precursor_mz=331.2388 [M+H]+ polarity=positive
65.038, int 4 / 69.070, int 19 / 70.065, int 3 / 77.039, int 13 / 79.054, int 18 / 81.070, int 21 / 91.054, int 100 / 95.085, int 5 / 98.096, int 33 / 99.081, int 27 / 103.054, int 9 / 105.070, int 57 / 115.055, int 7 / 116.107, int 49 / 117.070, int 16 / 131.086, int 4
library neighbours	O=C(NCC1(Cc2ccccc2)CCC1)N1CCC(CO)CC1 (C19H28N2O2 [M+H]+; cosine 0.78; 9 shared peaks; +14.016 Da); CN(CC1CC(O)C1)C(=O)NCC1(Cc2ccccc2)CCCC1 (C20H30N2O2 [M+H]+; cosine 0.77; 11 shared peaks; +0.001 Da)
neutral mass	330.2307
candidate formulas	C13H30N8S (+0.3 ppm), C20H30N2O2 (+2.4 ppm), C13H27FN8O (+7.1 ppm), C25H30 (-9.8 ppm), C18H29F3N2 (+9.8 ppm); 14 CHNOPSFCl formulas within 10 ppm
formula	C20H30N2O2
smiles	CC(NC(=O)NCCC1CCOC1)C1(c2ccccc2)CCCC1
instrument	Bruker timsTOF Pro 2
collision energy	60 eV
ccs	179.1
